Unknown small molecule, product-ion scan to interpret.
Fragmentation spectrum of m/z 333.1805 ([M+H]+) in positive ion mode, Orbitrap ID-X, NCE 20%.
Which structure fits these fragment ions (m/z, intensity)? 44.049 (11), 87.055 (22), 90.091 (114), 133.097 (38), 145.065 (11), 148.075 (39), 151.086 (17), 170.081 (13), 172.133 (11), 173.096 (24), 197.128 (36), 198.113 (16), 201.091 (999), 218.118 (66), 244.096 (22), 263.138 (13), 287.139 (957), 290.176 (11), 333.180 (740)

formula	C18H24N2O4
groups	urea; benzene ring
smiles	CCOCCN1C(=O)NC2c3cc(C)ccc3OC13CCCOC23
